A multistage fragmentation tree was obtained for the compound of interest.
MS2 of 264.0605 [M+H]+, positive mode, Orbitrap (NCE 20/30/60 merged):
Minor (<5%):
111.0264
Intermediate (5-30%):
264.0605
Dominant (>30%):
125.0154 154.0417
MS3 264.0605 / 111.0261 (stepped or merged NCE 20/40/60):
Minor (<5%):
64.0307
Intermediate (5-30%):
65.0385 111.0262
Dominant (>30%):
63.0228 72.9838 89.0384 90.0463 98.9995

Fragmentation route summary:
C14H15ClNS+, minus C8H8ClN gives C6H7S+
FORMULA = C14H14ClNS
CLASS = Thienopyridines
SMILES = c12sccc1CN(Cc1ccccc1Cl)CC2
NAME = ticlopidine
